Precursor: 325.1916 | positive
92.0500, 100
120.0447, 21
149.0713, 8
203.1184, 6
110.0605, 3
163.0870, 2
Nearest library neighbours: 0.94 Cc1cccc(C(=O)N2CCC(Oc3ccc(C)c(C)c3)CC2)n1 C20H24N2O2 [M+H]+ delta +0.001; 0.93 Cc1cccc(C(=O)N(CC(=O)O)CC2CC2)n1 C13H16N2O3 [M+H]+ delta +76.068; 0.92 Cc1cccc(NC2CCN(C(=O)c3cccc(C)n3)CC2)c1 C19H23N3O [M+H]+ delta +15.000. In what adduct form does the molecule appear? [M+H]+. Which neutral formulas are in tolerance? C12H26ClFN6O (+0.8 ppm), C20H24N2O2 (+1.7 ppm), C14H26F2N2O4 (-5.4 ppm), C15H22F2N6 (-9.5 ppm); 27 CHNOPSFCl formulas within 10 ppm. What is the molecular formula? C20H24N2O2. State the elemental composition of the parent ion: C20H25N2O2+. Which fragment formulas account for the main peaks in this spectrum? 149.0713 C8H9N2O+, 120.0447 C7H6NO+, 92.0500 C6H6N+. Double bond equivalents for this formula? 10. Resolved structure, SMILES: Cc1ccc(C)c(OC2CCN(C(=O)c3cccc(C)n3)CC2)c1. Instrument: Bruker timsTOF Pro 2. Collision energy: 40 eV. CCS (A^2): 179.8.
